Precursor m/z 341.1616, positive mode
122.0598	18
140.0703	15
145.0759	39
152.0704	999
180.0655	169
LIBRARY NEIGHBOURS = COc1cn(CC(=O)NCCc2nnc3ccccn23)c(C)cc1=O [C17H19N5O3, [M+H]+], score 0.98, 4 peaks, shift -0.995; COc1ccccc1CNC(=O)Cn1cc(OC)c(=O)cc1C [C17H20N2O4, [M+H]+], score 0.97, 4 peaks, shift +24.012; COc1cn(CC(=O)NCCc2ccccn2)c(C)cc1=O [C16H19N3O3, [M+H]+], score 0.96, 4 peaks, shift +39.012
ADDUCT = [M+H]+
FORMULA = C18H20N4O3
FRAGMENTS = 180.0655 C9H10NO3+; 152.0704 C8H10NO2+; 145.0759 C9H9N2+
NAME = EiM08-43218
SMILES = c12ccccc1[nH]c(CCNC(=O)Cn1cc(OC)c(=O)cc1C)n2
INSTRUMENT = Orbitrap ID-X
COLLISION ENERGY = NCE 60%
